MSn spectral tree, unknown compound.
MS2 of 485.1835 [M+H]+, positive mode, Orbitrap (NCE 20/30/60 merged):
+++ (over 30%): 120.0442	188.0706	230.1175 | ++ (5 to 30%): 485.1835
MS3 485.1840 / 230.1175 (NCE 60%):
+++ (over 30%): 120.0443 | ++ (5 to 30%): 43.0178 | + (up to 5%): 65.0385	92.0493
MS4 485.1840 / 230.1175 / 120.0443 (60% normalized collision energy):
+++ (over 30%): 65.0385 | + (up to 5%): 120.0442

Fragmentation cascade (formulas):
C27H25N4O5+, minus C13H9N3O3 gives C14H16NO2+
Molecular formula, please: C27H24N4O5. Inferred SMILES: Cc1oc(-c2ccc(OC(C)C)cc2)nc1Cn1ccn2nc(-c3ccc4c(c3)OCO4)cc2c1=O.
